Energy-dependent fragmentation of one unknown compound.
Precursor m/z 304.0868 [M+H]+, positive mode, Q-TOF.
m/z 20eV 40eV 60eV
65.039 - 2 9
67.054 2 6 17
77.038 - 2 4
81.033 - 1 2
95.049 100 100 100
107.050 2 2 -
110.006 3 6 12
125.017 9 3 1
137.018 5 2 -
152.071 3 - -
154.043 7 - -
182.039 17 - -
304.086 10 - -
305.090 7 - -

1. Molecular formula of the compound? C13H13N5O2S
2. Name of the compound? N-[1-(furan-2-yl)ethyl]-2-[5-(thiophen-2-yl)-2H-1,2,3,4-tetrazol-2-yl]acetamide
3. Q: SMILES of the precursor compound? CC(NC(=O)Cn1nnc(-c2cccs2)n1)c1ccco1
